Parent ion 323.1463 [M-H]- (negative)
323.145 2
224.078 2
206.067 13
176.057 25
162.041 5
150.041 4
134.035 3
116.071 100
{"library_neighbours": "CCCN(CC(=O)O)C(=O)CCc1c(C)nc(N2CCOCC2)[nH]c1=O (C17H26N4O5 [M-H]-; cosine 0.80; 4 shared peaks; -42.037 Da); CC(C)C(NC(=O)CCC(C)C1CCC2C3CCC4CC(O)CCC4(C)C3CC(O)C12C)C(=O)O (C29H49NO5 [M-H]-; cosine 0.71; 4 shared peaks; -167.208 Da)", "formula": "C13H20N6O4", "class": "Carboxylic acids and derivatives / Amino acids, peptides, and analogues", "groups": "ester; primary amine; imidazole; pyrimidine", "smiles": "CC(C)C(N)C(=O)OCCOCn1cnc2c(=O)nc(N)[nH]c21", "name": "Valacyclovir", "instrument": "Orbitrap ID-X", "collision_energy": "NCE 30%"}
